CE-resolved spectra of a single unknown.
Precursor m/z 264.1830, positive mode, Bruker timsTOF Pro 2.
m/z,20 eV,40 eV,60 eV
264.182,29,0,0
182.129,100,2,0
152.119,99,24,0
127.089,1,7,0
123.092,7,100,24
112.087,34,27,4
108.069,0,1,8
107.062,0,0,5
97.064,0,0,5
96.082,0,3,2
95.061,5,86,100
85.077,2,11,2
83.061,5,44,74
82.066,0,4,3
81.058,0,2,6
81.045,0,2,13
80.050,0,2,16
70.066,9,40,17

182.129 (C9H16N3O+) is most intense at low collision energy but is overtaken by 95.061 (C5H7N2+) at high collision energy.
- What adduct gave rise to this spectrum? [M+H]+
- Which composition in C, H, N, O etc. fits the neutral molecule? C13H21N5O
- Best-matching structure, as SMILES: CCCc1nc(CNC(C)Cn2cc(C)cn2)no1
